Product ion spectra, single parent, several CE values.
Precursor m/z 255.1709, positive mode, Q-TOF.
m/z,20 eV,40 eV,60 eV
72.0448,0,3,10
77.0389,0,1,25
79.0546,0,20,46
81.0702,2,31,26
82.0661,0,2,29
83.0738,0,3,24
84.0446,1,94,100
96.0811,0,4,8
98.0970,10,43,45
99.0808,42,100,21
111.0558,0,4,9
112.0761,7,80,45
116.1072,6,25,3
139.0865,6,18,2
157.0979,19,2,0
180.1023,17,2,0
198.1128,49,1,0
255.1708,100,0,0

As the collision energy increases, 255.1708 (C13H23N2O3+) gives way to 84.0446 (C4H6NO+) as the dominant ion.
adduct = [M+H]+
formula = C13H22N2O3
smiles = CCN1CC(C(=O)NC2(C)CCOC2C)CC1=O
